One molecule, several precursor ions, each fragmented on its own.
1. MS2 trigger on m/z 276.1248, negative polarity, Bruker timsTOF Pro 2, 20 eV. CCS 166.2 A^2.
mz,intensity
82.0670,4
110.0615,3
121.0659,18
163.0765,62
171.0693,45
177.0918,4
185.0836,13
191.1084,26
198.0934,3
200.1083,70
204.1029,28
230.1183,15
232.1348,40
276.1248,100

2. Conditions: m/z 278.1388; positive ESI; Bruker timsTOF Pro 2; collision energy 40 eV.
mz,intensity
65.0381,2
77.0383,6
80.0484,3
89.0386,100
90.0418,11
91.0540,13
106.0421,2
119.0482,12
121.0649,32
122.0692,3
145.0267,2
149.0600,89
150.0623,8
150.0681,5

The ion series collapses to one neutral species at 277.1321 from 276.1248 as [M-H]-; 277.1315 from 278.1388 as [M+H]+.
What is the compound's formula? C15H19NO4. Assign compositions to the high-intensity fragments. from the [M-H]- precursor, 232.1348 C14H18NO2-, 204.1029 C12H14NO2-, 200.1083 C13H14NO-, 171.0693 C11H9NO-, 121.0659 C8H9O-. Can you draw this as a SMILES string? O(C)Cc1cccc(C(=O)N(C2CC2)C(C)C(=O)O)c1.
